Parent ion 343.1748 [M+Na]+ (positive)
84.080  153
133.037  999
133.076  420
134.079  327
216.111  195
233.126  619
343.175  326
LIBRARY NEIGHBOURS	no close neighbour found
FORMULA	C16H24N4O3
FRAGMENTS	233.126 C11H18N2NaO2+, 133.076 C8H9N2+, 133.037 C5H6N2NaO+
DIAGNOSTIC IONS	84.080 = tetrahydropyridinium (piperidine type)
GROUPS	urea, piperidine, pyrimidine
SMILES	Cc1cnc(OC2CCN(C(=O)NCC3CCCO3)CC2)nc1
INSTRUMENT	Orbitrap ID-X
COLLISION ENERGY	45% (normalized)
